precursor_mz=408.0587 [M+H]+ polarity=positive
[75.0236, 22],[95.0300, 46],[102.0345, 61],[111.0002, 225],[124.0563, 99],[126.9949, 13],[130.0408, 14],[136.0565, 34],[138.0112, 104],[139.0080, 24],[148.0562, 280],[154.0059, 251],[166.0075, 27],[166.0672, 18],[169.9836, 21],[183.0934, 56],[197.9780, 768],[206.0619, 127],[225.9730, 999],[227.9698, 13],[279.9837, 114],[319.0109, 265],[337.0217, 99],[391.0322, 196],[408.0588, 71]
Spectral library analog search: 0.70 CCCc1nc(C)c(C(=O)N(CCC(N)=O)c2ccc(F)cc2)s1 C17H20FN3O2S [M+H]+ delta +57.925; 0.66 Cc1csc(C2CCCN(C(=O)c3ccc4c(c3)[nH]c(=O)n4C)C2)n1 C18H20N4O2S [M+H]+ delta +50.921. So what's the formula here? C18H15ClFN3O3S. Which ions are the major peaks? 391.0322 C18H13ClFN2O3S+; 319.0109 C15H9ClFN2OS+; 279.9837 C12H7ClNO3S+; 206.0619 C11H9FNO2+; 197.9780 C8H5ClNOS+; 154.0059 C7H5ClNO+; 148.0562 C9H7FN+; 124.0563 C7H7FN+. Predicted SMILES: NC(=O)CCN(C(=O)CSc1nc2cc(Cl)ccc2o1)c1ccc(F)cc1. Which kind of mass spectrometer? Bruker timsTOF Pro 2. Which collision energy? 20/40/60 eV combined. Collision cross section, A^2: 189.2.
